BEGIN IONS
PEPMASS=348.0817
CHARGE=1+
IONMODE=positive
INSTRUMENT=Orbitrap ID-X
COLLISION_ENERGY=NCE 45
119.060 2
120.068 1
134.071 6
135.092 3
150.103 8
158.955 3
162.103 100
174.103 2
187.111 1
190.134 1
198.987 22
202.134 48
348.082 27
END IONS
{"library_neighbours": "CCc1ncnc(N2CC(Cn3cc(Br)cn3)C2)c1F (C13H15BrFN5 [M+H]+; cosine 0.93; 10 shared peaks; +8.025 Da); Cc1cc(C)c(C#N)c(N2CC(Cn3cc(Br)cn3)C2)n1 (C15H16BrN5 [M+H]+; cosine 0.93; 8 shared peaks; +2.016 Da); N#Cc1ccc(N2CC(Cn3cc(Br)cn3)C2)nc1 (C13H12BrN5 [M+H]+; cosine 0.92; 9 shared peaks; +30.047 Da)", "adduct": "[M+H]+", "formula": "C15H18BrN5", "precursor_ion": "C15H19BrN5+", "smiles": "Brc1cnn(CC2CN(c3ncnc4c3CCCC4)C2)c1"}
